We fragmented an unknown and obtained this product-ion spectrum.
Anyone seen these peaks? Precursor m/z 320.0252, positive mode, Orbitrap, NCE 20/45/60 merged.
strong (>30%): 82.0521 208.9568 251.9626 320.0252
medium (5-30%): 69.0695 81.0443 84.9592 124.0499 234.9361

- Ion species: [M+H]+
- What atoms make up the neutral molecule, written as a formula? C10H14IN3O
- Structure, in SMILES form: Cn1ncc(I)c1C(=O)NC1CCCC1
